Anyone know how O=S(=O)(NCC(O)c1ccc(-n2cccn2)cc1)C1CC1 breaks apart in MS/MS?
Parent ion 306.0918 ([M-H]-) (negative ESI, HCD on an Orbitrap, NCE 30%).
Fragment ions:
strong (>30%): 306.0908 [C14H16N3O3S-]; 173.0711 [C10H9N2O-]; 162.0221 [C5H8NO3S-]; 120.0117 [C3H6NO2S-]
medium (5-30%): 144.0447; 105.0009 [C3H5O2S-]
weak (<5%): 304.0750; 134.0274 [C4H8NO2S-]
